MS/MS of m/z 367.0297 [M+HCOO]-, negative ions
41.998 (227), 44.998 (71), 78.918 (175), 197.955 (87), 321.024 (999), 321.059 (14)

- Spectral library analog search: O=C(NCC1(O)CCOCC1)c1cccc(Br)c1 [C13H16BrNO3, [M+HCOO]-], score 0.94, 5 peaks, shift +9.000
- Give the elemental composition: C14H15BrN2O2
- Which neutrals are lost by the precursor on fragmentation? CH2O2 (formic acid from the adduct) to 321.024
- Informative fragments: 78.918 = bromide; 41.998 = cyanate
- Compute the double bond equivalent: 8
- Annotated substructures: amide, lactam, benzene ring, aryl bromide
- Top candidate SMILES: O=C(NC1CC(=O)N(C2CC2)C1)c1ccc(Br)cc1
- Compound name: 4-bromo-N-(1-cyclopropyl-5-oxopyrrolidin-3-yl)benzamide
- Instrument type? Orbitrap ID-X
- Energy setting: stepped or merged NCE 15/20/60
